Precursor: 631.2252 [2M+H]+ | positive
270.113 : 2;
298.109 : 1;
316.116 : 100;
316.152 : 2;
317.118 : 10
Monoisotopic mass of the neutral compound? 315.1082
Which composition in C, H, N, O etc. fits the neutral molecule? C15H16F3NO3
MS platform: Bruker timsTOF Pro 2
Collision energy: 20 eV
Collision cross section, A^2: 232.1
